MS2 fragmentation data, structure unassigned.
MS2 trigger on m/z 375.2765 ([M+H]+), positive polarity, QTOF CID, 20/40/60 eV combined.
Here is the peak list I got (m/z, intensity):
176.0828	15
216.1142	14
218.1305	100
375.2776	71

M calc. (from [M+H]+): 375.2765 - 1.0073 = 374.2692 Da
Neutral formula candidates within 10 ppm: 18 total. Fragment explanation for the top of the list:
C18H35FN4O3 -0.3 ppm, 100%
C14H34N10S +1.0 ppm, 100%
C19H39N2O3P -1.6 ppm, 100%
C21H34N4O2 +2.8 ppm, 100%
C16H35ClN8 +5.1 ppm, 100%
No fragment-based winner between C21H34N4O2 and C14H34N10S; C21H34N4O2 is assigned (+2.8 ppm, RDBE 7).
Subformula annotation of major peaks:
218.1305 C12H16N3O+, loss of C9H19NO
216.1142 C12H14N3O+, loss of C9H21NO
176.0828 C9H10N3O+, loss of C12H25NO
Putative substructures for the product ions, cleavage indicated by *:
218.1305 *C(=O)NCc1cc(C)nc(N2CCCC2)c1
216.1142 *C(=O)NCc1cc(C)nc(N2CCCC2)c1
Verdict: CCCC1(COC)CCCN1C(=O)NCc1cc(C)nc(N2CCCC2)c1 (formula C21H34N4O2).
